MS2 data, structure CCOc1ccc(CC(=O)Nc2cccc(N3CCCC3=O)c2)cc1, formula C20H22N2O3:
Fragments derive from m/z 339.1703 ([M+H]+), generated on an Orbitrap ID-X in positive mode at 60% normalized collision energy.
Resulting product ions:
69.033 [142] / 92.049 [102] / 107.049 [1000] / 108.068 [22] / 109.076 [36] / 121.065 [20] / 121.076 [49] / 132.080 [20] / 135.080 [197] / 159.091 [151] / 160.075 [75] / 177.102 [763]
